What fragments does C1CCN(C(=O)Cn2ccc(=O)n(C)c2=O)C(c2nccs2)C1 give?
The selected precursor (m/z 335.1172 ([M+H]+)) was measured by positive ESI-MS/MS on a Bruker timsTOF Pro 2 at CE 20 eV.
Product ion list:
82.029 (3, C4H4NO+), 84.081 (8, C5H10N+), 139.051 (31, C6H7N2O2+), 167.046 (100, C7H7N2O3+), 169.080 (47, C8H13N2S+), 171.076 (3), 335.118 (56, C15H19N4O3S+)
CCS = 171.1
